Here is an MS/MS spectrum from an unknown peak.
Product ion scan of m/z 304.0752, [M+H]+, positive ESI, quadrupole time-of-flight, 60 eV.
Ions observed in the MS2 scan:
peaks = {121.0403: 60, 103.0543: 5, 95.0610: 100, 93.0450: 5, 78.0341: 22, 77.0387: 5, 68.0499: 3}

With [M+H]+ as the ion type, we get M = 304.0752 - 1.0073 = 303.0679.
Taking C14H13N3O3S from the 54 candidates at 10 ppm (+0.5 ppm error, RDBE 10).
Identify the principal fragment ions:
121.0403 C6H5N2O+, loss of C8H9NO2S
95.0610 C5H7N2+, loss of C9H7NO3S
93.0450 C5H5N2+, loss of C9H9NO3S
78.0341 C5H4N+, loss of C9H10N2O3S
77.0387 C6H5+, loss of C8H9N3O3S; phenyl
Parts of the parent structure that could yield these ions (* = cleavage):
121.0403 *C(=O)Nc1ccncc1
95.0610 *Nc1ccncc1
93.0450 *Nc1ccncc1
78.0341 *c1ccncc1
Spectrum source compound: O=C(Nc1ccncc1)NC1CS(=O)(=O)c2ccccc21, C14H13N3O3S.
